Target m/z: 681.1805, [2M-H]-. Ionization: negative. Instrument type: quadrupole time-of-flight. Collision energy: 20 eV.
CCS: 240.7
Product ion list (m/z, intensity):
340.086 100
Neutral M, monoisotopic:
341.0933
Formula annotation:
C15H19NO6S
Major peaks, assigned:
340.086 C15H18NO6S-
